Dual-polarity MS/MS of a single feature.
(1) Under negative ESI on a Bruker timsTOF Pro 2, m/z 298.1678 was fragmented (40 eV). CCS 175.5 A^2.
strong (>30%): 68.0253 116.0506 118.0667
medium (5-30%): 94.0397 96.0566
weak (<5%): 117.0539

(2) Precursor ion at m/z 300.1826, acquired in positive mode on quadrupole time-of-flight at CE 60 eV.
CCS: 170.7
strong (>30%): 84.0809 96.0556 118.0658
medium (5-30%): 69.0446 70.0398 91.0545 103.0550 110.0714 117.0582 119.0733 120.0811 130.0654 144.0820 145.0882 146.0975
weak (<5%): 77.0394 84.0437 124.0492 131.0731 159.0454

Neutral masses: 299.1751 from 298.1678 as [M-H]-, 299.1753 from 300.1826 as [M+H]+.
Formula: C16H21N5O
Fragments: from the [M-H]- precursor, 118.0667 C8H8N-, 116.0506 C8H6N-, 96.0566 C4H6N3-, 94.0397 C4H4N3-, 68.0253 C2H2N3-
Smiles: CC(CNC(=O)C(C)n1cncn1)N1CCc2ccccc21
